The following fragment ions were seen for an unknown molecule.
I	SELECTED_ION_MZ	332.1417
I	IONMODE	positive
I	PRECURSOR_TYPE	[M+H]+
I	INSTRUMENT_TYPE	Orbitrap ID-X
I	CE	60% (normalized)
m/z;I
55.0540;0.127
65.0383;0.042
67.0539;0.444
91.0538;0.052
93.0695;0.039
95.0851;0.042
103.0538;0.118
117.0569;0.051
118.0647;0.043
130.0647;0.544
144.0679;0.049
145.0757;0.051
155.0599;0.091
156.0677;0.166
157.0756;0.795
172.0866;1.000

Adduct [M+H]+ -> M = 332.1417 - 1.0073 = 331.1344 Da
Accurate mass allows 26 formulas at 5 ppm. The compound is C17H21N3O2S (-3.1 ppm, 9 rings plus double bonds).
Assign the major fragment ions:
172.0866 C10H10N3+, loss of C7H12O2S
157.0756 C10H9N2+, loss of C7H13NO2S
156.0677 C10H8N2+, loss of C7H14NO2S
67.0539 C5H7+, loss of C12H15N3O2S
55.0540 C4H7+, loss of C13H15N3O2S
These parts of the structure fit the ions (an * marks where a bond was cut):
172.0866 *NCc1ccccc1-n1ccnc1
157.0756 *Cc1ccccc1-n1ccnc1
156.0677 *Cc1ccccc1-n1ccnc1
67.0539 *CC1(C*)CC1
The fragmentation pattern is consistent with O=S(=O)(CC1CC2(CC2)C1)NCc1ccccc1-n1ccnc1, formula C17H21N3O2S.
